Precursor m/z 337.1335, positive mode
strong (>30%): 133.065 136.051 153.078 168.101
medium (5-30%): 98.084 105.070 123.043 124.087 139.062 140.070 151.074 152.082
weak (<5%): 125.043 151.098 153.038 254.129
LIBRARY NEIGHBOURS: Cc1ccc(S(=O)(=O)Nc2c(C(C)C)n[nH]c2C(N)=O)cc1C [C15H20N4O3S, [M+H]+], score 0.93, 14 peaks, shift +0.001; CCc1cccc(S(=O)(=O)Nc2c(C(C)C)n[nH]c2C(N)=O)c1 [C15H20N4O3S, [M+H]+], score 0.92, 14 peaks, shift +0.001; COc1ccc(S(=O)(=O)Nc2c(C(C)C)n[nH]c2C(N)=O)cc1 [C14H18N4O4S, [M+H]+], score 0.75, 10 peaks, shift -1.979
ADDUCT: [M+H]+
NEUTRAL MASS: 336.1256
FORMULA: C15H20N4O3S
FRAGMENTS: 153.078 C6H9N4O+, 152.082 C7H10N3O+, 136.051 C6H6N3O+, 124.087 C6H10N3+, 105.070 C8H9+
SMILES: Cc1ccc(C)c(S(=O)(=O)Nc2c(C(C)C)n[nH]c2C(N)=O)c1
NAME: 4-(2,5-dimethylbenzenesulfonamido)-3-(propan-2-yl)-1H-pyrazole-5-carboxamide
INSTRUMENT: Bruker timsTOF Pro 2
COLLISION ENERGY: 40 eV
CCS: 172.1
